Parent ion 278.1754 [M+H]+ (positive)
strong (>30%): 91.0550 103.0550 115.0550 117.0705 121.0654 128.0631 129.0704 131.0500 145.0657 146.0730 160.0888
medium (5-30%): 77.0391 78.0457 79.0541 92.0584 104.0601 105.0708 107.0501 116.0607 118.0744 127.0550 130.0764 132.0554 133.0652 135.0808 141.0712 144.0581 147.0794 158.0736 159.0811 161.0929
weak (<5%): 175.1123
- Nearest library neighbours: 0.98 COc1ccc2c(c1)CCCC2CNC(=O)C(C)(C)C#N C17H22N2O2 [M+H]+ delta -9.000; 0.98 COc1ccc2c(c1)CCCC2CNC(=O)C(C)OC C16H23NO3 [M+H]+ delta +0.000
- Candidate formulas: C16H23NO3 (+1.2 ppm), C13H24FNO4 (-2.9 ppm), C11H24ClN5O (+4.3 ppm), C9H20FN7O2 (+6.8 ppm), C14H20FN5 (-7.8 ppm); 8 CHNOPSFCl formulas within 10 ppm
- Based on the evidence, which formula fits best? C16H23NO3
- Identify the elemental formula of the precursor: C16H24NO3+
- Structural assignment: CCOCC(=O)NCC1CCCc2cc(OC)ccc21
- Which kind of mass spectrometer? Bruker timsTOF Pro 2
- Collision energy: 60 eV
- CCS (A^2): 165.7
